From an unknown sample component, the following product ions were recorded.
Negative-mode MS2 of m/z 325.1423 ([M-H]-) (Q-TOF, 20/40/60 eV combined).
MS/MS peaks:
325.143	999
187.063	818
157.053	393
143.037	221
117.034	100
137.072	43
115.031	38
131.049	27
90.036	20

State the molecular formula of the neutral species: C16H18N6O2
Enter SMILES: Cc1n[nH]c(C)c1C1COCCN1C(=O)c1ccc2[nH]nnc2c1
